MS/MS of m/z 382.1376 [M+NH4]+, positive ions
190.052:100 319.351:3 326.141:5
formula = C18H15F3N2O3
smiles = O=C1OCCN1c1cccc(C(=O)N(CC(F)F)c2ccc(F)cc2)c1
instrument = Bruker timsTOF Pro 2
collision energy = 40 eV
ccs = 268.7
